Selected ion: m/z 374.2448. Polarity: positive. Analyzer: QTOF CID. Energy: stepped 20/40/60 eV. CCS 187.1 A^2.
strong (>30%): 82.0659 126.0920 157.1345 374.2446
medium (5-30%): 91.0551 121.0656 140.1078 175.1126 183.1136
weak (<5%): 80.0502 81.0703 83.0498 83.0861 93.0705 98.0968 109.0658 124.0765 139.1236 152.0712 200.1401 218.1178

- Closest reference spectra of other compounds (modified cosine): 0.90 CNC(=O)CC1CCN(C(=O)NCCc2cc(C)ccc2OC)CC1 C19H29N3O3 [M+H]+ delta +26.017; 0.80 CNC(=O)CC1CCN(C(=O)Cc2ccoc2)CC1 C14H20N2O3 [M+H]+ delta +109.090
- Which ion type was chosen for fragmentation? [M+H]+
- Neutral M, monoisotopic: 373.2365
- Composition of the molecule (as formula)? C21H31N3O3
- Rings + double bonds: 8
- 2D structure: CNC(=O)CC1CCN(C(=O)NCC2(c3ccccc3OC)CCC2)CC1
